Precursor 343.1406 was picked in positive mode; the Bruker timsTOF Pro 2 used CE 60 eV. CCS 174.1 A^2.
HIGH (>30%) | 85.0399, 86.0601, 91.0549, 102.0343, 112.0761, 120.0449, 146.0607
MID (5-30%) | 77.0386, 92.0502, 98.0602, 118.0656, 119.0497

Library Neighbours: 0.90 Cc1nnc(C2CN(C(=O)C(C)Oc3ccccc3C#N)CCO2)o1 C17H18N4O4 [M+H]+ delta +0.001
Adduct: [M+H]+
Candidate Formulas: C12H21F3N4O2S (-1.2 ppm), C17H18N4O4 (+1.5 ppm), C11H20F2N4O6 (-5.2 ppm), C17H21ClF2N2O (+6.7 ppm); 66 CHNOPSFCl formulas within 10 ppm
Formula: C17H18N4O4
Fragments: 146.0607 C9H8NO+; 120.0449 C7H6NO+; 119.0497 C8H7O+; 112.0761 C6H10NO+; 102.0343 C7H4N+; 91.0549 C7H7+; 86.0601 C4H8NO+; 85.0399 C3H5N2O+
Diagnostic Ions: 77.0386 = phenyl
Smiles: Cc1nnc(C2COCCN2C(=O)C(C)Oc2ccccc2C#N)o1
